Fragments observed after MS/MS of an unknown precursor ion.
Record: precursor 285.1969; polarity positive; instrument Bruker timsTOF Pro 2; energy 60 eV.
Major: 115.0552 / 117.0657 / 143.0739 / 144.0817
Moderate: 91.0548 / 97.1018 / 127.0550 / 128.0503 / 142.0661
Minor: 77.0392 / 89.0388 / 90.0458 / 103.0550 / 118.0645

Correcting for [M+H]+, the parent compound comes out at 285.1969 - 1.0073 = 284.1896 Da.
Searched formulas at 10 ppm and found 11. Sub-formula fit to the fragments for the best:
C18H24N2O +2.7 ppm, 81%
C8H22F2N8O +4.1 ppm, 39%
C11H21FN8 +8.1 ppm, 30%
The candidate C18H24N2O wins on explained fragment intensity; error +2.7 ppm, RDBE 8.
Fragment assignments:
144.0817 C10H10N+, loss of C8H15NO
143.0739 C10H9N+, loss of C8H16NO
142.0661 C10H8N+, loss of C8H17NO
127.0550 C10H7+, loss of C8H18N2O
115.0552 C9H7+, loss of C9H18N2O
97.1018 C7H13+, loss of C11H12N2O
91.0548 C7H7+, loss of C11H18N2O
Here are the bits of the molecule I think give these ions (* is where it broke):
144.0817 *CCc1c[nH]c2ccccc12
143.0739 *CCc1c[nH]c2ccccc12
142.0661 *CCc1c[nH]c2ccccc12
97.1018 *C1(CC)CCCC1
The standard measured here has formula C18H24N2O and structure CCC1(C(=O)NCCc2c[nH]c3ccccc23)CCCC1.
